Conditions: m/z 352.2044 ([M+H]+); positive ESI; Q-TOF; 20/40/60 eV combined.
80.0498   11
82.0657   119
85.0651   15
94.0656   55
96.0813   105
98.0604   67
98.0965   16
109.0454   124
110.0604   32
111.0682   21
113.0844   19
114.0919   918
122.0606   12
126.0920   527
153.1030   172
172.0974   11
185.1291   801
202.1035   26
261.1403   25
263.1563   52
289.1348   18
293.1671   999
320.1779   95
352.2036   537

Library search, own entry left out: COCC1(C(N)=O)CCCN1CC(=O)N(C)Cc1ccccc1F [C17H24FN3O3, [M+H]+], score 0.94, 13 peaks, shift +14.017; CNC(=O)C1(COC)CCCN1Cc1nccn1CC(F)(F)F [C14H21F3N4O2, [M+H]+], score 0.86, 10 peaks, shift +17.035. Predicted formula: C18H26FN3O3. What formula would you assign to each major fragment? 293.1671 C16H22FN2O2+; 185.1291 C9H17N2O2+; 126.0920 C7H12NO+; 114.0919 C6H12NO+; 109.0454 C7H6F+. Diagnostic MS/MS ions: 109.0454 = fluorobenzyl. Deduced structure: CNC(=O)C1(COC)CCCN1CC(=O)N(C)Cc1ccccc1F.
